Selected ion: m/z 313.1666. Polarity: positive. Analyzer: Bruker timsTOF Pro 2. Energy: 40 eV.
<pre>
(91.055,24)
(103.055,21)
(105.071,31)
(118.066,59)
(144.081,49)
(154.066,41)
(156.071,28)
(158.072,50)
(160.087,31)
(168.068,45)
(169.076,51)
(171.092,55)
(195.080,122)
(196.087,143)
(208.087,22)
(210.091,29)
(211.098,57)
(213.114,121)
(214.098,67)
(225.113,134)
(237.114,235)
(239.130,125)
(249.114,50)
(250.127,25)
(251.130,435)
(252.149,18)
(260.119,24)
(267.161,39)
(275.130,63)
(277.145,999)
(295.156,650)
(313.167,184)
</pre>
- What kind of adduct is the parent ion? [M+H]+
- Mass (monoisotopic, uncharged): 312.1586
- MolecularFormula: C17H20N4O2
- Identify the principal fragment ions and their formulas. 295.156 C17H19N4O+; 277.145 C17H17N4+; 251.130 C15H15N4+; 239.130 C14H15N4+; 237.114 C14H13N4+; 225.113 C13H13N4+; 213.114 C12H13N4+; 196.087 C12H10N3+
- Candidate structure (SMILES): OC1CC(O)CN(c2nccc(N3Cc4ccccc4C3)n2)C1
